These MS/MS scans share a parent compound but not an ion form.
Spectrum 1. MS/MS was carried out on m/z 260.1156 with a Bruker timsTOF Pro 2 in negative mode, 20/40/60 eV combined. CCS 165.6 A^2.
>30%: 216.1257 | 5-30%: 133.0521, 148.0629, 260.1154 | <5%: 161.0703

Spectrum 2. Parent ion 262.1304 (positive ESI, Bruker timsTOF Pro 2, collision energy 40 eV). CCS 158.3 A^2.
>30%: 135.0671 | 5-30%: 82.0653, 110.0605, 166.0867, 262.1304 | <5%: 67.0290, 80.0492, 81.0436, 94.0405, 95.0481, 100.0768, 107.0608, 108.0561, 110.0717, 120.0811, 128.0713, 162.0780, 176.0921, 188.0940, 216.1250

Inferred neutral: 261.1229 from 260.1156 as [M-H]-, 261.1231 from 262.1304 as [M+H]+
Formula	C12H15N5O2
Fragments	from the [M-H]- precursor, 216.1257 C11H14N5-, 148.0629 C6H6N5-, 133.0521 C6H5N4-
Smiles	Cc1nc2ccc(N3CCCC(C(=O)O)C3)nn2n1
